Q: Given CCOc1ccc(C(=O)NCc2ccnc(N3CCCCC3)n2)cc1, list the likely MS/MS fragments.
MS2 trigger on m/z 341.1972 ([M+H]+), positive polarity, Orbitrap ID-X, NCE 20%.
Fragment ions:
99.0799 28
149.0591 294 C9H9O2+
323.1863 20 C19H23N4O+
341.1967 999 C19H25N4O2+
